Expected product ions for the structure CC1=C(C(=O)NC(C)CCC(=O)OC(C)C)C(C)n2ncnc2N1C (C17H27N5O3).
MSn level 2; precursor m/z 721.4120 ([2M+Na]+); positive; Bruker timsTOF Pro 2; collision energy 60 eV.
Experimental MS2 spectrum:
# m/z (Th)	Relative intensity	assignment
122.0577	20	C5H9NNaO+
187.0956	28	C8H12N4Na+
330.1545	249	C14H21N5NaO3+
372.2004	999	C17H27N5NaO3+
